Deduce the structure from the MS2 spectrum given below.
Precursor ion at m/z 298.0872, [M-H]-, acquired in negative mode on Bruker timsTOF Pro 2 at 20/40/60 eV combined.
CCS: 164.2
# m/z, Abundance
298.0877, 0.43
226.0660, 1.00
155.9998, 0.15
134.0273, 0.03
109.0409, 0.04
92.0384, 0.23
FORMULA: C12H17N3O4S
SMILES: OC(=O)CCNc1cc(S(=O)(=O)N2CCCC2)ccn1
